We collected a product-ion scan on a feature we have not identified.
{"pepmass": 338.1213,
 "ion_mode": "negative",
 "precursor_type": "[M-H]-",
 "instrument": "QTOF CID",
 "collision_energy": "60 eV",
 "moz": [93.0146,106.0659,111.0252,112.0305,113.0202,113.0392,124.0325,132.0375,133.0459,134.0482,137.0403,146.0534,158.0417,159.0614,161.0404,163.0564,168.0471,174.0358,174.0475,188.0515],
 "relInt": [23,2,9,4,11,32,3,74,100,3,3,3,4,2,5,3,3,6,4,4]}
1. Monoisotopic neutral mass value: 339.1282
2. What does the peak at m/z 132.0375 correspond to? C9H5F-
3. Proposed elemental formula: C17H19F2NO4
4. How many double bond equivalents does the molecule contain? 8
5. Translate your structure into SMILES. Fc1cccc(F)c1C1CC1C(=O)N(CC(=O)O)C1CCOCC1
6. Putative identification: 2-{1-[2-(2,6-difluorophenyl)cyclopropyl]-N-(oxan-4-yl)formamido}acetic acid
